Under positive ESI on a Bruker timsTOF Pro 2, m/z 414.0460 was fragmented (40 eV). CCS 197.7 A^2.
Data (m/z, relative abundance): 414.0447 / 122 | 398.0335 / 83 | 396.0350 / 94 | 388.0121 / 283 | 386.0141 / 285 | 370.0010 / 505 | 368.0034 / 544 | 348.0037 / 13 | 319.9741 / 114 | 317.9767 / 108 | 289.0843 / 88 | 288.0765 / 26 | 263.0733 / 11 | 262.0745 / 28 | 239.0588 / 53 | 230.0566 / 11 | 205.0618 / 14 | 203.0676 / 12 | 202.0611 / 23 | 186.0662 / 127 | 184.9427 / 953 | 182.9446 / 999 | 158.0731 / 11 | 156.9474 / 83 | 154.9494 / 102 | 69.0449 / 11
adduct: [M+H]+
neutral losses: C2H4 (ethylene) to 386.0141; C2H6O (ethanol) to 368.0034
formula: C19H16BrN3O3
smiles: CCOC(=O)c1ccc(-n2ccnc2)c(NC(=O)c2cccc(Br)c2)c1
name: ethyl 3-(3-bromobenzamido)-4-(1H-imidazol-1-yl)benzoate
